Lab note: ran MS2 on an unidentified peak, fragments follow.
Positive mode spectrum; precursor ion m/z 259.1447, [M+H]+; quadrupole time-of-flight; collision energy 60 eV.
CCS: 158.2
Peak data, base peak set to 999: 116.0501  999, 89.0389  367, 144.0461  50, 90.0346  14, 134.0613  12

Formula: C15H18N2O2
Smiles: COCC1CCCN1C(=O)c1cccc2cc[nH]c12
